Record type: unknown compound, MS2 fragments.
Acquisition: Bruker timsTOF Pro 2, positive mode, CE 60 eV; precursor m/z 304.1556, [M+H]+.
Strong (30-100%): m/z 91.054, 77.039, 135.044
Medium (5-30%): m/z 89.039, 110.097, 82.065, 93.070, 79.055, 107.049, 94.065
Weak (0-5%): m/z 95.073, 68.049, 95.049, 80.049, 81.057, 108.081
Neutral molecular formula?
C17H21NO4
What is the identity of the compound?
3-[({3-methoxyspiro[3.3]heptan-1-yl}carbamoyl)methyl]benzoic acid
Q: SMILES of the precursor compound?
COC1CC(NC(=O)Cc2cccc(C(=O)O)c2)C12CCC2
